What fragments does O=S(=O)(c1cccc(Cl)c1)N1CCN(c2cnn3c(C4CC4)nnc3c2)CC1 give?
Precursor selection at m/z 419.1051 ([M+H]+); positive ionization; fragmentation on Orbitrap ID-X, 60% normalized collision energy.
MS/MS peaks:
Abundant (above 30% of base peak): [188.0926 [C9H10N5+] 189.1004 [C9H11N5+] 202.1082 [C10H12N5+] 216.1241 [C11H14N5+] 243.1350 [C12H15N6+]]
Less abundant (5-30%): [110.0708 160.0739 [C8H8N4+] 161.0817 [C8H9N4+] 173.0818 [C9H9N4+] 174.0897 [C9H10N4+] 175.0975 187.0974 200.0927 [C10H10N5+] 214.1085 [C11H12N5+] 419.1053 [C18H20ClN6O2S+]]
Low abundance (below 5%): [83.0599 [C4H7N2+] 123.0785 148.0865 201.1130 215.1159 [C11H13N5+]]
